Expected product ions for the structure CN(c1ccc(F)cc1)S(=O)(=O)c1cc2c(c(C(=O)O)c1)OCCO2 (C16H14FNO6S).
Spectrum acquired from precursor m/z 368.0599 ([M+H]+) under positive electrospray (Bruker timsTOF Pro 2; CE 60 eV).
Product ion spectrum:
124.0559 : 100 (C7H7FN+),
125.0640 : 49,
96.0367 : 4 (C6H5F+),
97.0438 : 3 (C6H6F+)
Ion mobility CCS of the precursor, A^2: 172.5
